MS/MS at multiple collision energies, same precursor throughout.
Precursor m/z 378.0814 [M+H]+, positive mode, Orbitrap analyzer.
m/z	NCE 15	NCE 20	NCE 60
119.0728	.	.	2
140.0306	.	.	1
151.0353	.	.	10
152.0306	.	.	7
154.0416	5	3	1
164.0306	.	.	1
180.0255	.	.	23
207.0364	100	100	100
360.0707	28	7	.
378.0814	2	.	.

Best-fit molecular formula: C18H14ClF2N3O2
Write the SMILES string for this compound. O=C(NCC(O)c1cccc(Cl)c1)c1cn[nH]c1-c1c(F)cccc1F
